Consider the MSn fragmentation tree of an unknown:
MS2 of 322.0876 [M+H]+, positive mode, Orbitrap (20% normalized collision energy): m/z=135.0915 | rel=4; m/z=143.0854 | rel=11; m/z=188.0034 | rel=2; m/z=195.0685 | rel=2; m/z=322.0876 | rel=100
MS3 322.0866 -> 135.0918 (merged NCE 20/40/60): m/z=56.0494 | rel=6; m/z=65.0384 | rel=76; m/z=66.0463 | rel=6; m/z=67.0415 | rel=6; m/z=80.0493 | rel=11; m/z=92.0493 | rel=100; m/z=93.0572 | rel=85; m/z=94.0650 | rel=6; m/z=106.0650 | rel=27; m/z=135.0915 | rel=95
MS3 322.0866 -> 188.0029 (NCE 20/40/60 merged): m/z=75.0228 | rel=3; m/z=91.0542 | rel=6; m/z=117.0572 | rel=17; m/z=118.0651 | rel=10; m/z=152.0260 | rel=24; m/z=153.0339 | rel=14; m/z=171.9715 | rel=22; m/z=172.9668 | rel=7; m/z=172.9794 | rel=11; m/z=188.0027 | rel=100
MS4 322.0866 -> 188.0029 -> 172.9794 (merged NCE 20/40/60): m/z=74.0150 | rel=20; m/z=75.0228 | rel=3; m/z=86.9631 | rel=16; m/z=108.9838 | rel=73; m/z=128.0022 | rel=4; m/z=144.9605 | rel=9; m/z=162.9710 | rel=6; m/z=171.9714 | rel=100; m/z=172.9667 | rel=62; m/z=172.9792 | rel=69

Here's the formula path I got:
C16H18Cl2N3+ -(C8H7Cl2N)-> C8H11N2+
C16H18Cl2N3+ -(C8H10N2)-> C8H8Cl2N+ -(CH3)-> C7H5Cl2N+
Formula	C16H17Cl2N3
Smiles	c1cc(Cl)c(Cl)c(N2CCN(Cc3ccncc3)CC2)c1
Name	1-(2,3-dichlorophenyl)-4-[(pyridin-4-yl)methyl]piperazine
